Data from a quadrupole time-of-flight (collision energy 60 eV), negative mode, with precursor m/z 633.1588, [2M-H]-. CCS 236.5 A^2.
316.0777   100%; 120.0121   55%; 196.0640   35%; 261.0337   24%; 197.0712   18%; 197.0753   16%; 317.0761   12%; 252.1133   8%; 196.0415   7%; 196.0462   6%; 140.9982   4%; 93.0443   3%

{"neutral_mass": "317.0834", "formula": "C15H15N3O3S", "fragments": "261.0337 C12H9N2O3S-, 197.0753 C9H13N2OS-, 120.0121 C3H6NO2S-", "groups": "amide; sulfonamide; benzene ring; pyridine", "name": "3-[(prop-2-en-1-yl)sulfamoyl]-N-(pyridin-4-yl)benzamide", "smiles": "C=CCNS(=O)(=O)c1cccc(C(=O)Nc2ccncc2)c1"}
